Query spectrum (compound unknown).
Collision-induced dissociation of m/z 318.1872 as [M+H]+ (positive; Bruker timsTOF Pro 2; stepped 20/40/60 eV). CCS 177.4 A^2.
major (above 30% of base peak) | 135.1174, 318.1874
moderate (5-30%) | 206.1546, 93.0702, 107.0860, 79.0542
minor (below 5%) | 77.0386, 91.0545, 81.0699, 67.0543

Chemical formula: C19H24FNO2. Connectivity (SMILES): O=C(NCCOc1ccccc1F)C12CC3CC(CC(C3)C1)C2.
